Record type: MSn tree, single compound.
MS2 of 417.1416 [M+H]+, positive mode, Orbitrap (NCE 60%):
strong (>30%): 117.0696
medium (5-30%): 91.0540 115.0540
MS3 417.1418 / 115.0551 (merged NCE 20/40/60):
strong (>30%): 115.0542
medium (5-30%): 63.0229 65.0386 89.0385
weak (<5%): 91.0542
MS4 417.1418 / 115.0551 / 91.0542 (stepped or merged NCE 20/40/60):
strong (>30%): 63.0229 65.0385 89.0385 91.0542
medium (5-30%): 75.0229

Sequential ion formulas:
C20H25N4O2S2+, minus C11H18N4O2S2 gives C9H7+, minus C2 gives C7H7+
{"formula": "C20H24N4O2S2", "smiles": "NS(=O)(=O)c1ccc(NC(=S)N2CCN(CC=Cc3ccccc3)CC2)cc1"}
